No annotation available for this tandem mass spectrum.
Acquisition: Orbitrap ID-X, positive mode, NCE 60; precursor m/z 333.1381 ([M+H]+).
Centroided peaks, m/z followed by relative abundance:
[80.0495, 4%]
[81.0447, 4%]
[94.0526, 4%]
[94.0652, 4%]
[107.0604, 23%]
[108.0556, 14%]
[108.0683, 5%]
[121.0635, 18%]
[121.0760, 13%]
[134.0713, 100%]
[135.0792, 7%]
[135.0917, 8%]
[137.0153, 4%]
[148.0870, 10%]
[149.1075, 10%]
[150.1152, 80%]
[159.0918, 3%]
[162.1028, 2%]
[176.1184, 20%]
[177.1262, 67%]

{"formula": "C16H20N4O2S", "smiles": "Cc1ccc(S(=O)(=O)Nc2ccc(N3CCCCC3)nc2)cn1"}
